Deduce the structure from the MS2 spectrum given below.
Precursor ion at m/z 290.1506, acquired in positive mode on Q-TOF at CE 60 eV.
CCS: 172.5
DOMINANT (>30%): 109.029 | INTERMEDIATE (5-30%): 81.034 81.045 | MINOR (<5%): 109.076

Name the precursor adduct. [M+H]+. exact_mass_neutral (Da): 289.1426. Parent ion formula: C15H20N3O3+. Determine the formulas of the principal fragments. 109.029 C6H5O2+, 81.045 C4H5N2+, 81.034 C5H5O+. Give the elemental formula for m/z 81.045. C4H5N2+. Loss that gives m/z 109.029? C9H15N3O. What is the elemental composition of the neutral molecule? C15H19N3O3. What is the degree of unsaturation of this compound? 8. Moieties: amide, furan, pyrazole. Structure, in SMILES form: CCn1cc(C2OCCC2NC(=O)c2occc2C)cn1.
